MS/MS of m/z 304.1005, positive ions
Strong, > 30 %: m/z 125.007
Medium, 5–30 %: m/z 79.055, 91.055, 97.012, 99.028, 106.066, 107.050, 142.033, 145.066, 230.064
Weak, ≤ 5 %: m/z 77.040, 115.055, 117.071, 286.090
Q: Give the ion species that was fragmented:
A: [M+H]+
Q: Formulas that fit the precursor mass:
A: C14H11F2N5O (+0.2 ppm), C16H17NO3S (+1.0 ppm), C10H19F2NO5S (-6.5 ppm), C13H19Cl2N3O (+8.9 ppm), C12H13N7OS (+9.9 ppm); 46 CHNOPSFCl formulas within 10 ppm
Q: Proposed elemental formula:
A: C16H17NO3S
Q: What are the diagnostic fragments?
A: 91.055 = benzyl/tropylium
Q: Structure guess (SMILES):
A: Cc1cscc1C(=O)NC(c1ccccc1)C(C)C(=O)O
Q: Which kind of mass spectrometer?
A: Bruker timsTOF Pro 2
Q: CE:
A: stepped 20/40/60 eV
Q: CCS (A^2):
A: 253.5
